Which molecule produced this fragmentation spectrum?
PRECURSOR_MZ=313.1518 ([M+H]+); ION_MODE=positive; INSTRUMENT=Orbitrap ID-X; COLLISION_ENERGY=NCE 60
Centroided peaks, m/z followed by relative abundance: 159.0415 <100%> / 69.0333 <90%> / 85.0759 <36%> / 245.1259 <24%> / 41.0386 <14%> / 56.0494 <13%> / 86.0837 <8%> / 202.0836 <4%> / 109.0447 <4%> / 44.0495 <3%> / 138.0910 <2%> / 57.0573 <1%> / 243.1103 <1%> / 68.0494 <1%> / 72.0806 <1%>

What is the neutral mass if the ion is [M+H]+? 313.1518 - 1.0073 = 312.1445 Da.
Elemental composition C16H19F3N2O (-1.4 ppm, RDBE 7), picked from 17 formulas within 5 ppm.
Assign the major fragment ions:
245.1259 C12H16F3N2+, loss of C4H4O
159.0415 C8H6F3+, loss of C8H14N2O
86.0837 C4H10N2+, loss of C12H10F3O
85.0759 C4H9N2+, loss of C12H11F3O
69.0333 C4H5O+, loss of C12H15F3N2
56.0494 C3H6N+, loss of C13H14F3NO
41.0386 C3H5+, loss of C13H15F3N2O
Which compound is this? 1-cyclopropanecarbonyl-4-{[4-(trifluoromethyl)phenyl]methyl}piperazine, C16H19F3N2O, SMILES O=C(C1CC1)N1CCN(Cc2ccc(C(F)(F)F)cc2)CC1.
